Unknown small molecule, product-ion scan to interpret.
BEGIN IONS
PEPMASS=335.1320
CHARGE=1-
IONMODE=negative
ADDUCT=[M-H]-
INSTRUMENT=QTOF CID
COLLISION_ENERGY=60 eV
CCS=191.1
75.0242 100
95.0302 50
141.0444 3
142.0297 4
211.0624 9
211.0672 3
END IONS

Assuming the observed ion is [M-H]-, M is 335.1320 + 1.0073 = 336.1393 Da.
Of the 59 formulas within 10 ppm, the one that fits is C19H17FN4O (+1.9 ppm, RDBE 13).
Major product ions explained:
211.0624 C11H7N4O-, loss of C8H9F
95.0302 C6H4F-, loss of C13H12N4O
75.0242 C6H3-, loss of C13H13FN4O
Explained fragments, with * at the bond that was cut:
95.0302 *c1ccccc1F
The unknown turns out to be 2-fluoro-N-(4-{5H,6H,7H,8H-[1,2,4]triazolo[4,3-a]pyridin-3-yl}phenyl)benzamide; its formula is C19H17FN4O and its SMILES is O=C(Nc1ccc(-c2nnc3n2CCCC3)cc1)c1ccccc1F.
